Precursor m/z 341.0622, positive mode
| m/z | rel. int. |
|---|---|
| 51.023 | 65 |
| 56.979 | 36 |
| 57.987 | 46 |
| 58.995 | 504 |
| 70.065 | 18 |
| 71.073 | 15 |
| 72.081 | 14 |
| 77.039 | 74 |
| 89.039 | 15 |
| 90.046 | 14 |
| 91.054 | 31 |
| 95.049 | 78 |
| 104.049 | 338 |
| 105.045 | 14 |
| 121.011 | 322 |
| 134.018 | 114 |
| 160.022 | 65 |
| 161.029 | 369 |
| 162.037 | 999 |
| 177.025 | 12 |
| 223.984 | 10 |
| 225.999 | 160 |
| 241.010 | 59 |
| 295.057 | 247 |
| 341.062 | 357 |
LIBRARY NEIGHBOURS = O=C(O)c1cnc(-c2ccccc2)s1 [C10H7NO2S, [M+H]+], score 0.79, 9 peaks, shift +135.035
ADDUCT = [M+H]+
FORMULA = C14H16N2O4S2
DIAGNOSTIC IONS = 77.039 = phenyl
SMILES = CC(C)C(NS(=O)(=O)c1cnc(-c2ccccc2)s1)C(=O)O
INSTRUMENT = Orbitrap ID-X, MSn scans merged into one pseudo-MS2
COLLISION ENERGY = stepped or merged NCE 20/40/45/60
